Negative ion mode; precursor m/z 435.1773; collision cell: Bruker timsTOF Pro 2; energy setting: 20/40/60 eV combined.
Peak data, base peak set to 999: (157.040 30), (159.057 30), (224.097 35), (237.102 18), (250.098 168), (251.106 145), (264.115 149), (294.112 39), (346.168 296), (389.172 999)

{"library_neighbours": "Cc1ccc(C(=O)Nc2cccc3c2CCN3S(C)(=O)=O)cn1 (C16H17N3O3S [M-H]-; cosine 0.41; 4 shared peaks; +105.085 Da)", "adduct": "[M+HCOO]-", "neutral_mass": "390.1804", "formula": "C21H22N6O2", "neutral_losses": "CH2O2 (formic acid from the adduct) to 389.172", "smiles": "Cn1ccnc1CNc1ccc(C(=O)Nc2ccc3c(c2)N(C(N)=O)CC3)cc1", "name": "6-(4-{[(1-methyl-1H-imidazol-2-yl)methyl]amino}benzamido)-2,3-dihydro-1H-indole-1-carboxamide"}
